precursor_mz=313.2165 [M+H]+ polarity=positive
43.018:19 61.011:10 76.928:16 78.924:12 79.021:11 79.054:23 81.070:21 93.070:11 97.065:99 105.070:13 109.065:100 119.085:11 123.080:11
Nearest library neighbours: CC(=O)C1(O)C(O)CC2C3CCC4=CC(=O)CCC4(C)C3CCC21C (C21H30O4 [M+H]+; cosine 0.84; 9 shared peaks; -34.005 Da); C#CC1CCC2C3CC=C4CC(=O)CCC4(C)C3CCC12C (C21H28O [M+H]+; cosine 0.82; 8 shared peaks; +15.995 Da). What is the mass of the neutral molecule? 312.2089. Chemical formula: C21H28O2. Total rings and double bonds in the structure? 8. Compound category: Steroids and steroid derivatives / Oxosteroids. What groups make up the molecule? ketone, steroid-type tetracycle. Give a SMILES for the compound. CC(=O)C1=CCC2C3CCC4=CC(=O)CCC4(C)C3CCC12C. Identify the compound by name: 16-Dehydroprogesterone. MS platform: Orbitrap ID-X. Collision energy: 60% (normalized).
